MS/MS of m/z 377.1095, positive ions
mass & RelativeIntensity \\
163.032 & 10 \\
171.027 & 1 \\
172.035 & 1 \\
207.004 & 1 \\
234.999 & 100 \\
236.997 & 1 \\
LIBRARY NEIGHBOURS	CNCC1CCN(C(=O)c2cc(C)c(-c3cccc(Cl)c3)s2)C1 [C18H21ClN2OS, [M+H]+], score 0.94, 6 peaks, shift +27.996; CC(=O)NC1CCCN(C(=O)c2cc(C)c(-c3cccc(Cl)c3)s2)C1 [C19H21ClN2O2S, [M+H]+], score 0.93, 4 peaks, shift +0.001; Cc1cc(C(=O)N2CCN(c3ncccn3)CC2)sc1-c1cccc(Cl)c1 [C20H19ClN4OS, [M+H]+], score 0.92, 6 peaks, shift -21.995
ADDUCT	[M+H]+
NEUTRAL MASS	376.1012
FORMULA	C19H21ClN2O2S
GROUPS	amide, benzene ring, piperidine, thiophene, aryl chloride
SMILES	CC(=O)NC1CCN(C(=O)c2cc(C)c(-c3cccc(Cl)c3)s2)CC1
NAME	N-{1-[5-(3-chlorophenyl)-4-methylthiophene-2-carbonyl]piperidin-4-yl}acetamide
INSTRUMENT	Bruker timsTOF Pro 2
COLLISION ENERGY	40 eV
CCS	195.8
